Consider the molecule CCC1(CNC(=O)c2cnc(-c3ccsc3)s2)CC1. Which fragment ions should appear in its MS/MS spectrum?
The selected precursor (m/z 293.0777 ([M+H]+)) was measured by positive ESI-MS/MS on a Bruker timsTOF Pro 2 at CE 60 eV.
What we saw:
(97.0118, 0.08)
(110.0065, 0.35)
(123.0146, 0.13)
(124.0224, 0.21)
(126.9679, 0.34)
(136.0225, 0.23)
(167.9945, 1.00) (C7H6NS2+)
Collision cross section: 174.4
